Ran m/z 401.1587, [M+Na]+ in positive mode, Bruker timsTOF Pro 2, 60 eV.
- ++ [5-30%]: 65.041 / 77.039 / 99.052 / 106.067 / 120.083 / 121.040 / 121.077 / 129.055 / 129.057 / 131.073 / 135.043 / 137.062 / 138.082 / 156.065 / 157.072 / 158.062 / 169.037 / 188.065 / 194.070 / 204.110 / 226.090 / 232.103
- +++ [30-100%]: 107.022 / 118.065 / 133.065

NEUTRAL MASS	378.1692
CANDIDATE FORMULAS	C21H22N4O3 (+0.8 ppm), C15H28Cl2N6O (-1.8 ppm), C16H31ClF3O2P (-2.0 ppm), C16H28FN2O5P (-6.6 ppm); 86 CHNOPSFCl formulas within 10 ppm
FORMULA	C21H22N4O3
SMILES	c1ccc(CN2CCNC2=O)c(NCc2ncc(-c3ccc(OC)cc3)o2)c1
